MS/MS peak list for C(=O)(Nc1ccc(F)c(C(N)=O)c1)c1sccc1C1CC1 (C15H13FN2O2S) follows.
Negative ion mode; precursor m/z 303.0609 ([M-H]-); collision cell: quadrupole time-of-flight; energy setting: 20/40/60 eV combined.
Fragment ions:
mass | Abundance | Annotation
122.020 | 14 | C7H6S-
123.028 | 80 | C7H7S-
159.019 | 2 | C8H3N2O2-
179.026 | 42 | C8H4FN2O2-
303.061 | 100 | C15H12FN2O2S-
Ion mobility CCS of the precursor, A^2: 172.1
